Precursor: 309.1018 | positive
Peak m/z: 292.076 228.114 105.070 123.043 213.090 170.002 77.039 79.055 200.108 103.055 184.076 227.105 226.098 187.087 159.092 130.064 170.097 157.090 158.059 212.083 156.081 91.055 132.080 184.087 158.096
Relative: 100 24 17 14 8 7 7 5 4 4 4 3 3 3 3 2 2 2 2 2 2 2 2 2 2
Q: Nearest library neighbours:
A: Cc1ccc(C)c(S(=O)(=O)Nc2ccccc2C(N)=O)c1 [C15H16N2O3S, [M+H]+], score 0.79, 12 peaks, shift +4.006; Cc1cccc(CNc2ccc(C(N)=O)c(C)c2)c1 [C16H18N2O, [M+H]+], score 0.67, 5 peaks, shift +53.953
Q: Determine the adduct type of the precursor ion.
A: [M+H]+
Q: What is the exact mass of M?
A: 308.0943
Q: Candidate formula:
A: C13H16N4O3S
Q: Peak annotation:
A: 292.076 C13H14N3O3S+; 170.002 C5H4N3O2S+; 105.070 C8H9+; 103.055 C8H7+; 77.039 C6H5+
Q: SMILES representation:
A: c1(S(=O)(=O)Nc2n[nH]c(C)c2C(N)=O)cc(C)ccc1C
Q: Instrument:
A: Bruker timsTOF Pro 2
Q: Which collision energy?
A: stepped 20/40/60 eV
Q: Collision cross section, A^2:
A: 169.1
